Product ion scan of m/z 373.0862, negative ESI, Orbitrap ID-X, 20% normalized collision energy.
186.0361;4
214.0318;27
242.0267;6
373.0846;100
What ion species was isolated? [M-H]-. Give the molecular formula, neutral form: C18H18N2O5S. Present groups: lactam; ketone; alcohol; pyridine; thiophene. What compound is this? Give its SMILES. O=C(C1=C(O)C(=O)N(CCOCCO)C1c1ccccn1)c1cccs1. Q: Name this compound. 4-hydroxy-1-[2-(2-hydroxyethoxy)ethyl]-2-pyridin-2-yl-3-(thiophene-2-carbonyl)-2H-pyrrol-5-one.
